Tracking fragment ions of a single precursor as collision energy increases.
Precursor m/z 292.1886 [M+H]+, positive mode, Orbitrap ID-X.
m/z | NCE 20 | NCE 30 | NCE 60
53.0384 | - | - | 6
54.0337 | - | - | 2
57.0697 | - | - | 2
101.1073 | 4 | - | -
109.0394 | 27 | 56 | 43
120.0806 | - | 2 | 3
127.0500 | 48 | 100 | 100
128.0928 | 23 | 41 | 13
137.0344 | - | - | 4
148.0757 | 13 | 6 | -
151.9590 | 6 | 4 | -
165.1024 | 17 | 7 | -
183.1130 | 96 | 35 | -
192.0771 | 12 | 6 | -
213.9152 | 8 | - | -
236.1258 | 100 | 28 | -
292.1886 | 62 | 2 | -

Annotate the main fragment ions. 192.0771 C7H8N6O+, 128.0928 C4H10N5+, 109.0394 C5H5N2O+. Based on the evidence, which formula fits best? C13H21N7O. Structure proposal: Cc1cc(C(=O)Nc2nc(N(C)C)n[nH]2)nn1C(C)(C)C. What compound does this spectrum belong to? 1-tert-butyl-N-[3-(dimethylamino)-1H-1,2,4-triazol-5-yl]-5-methyl-1H-pyrazole-3-carboxamide.
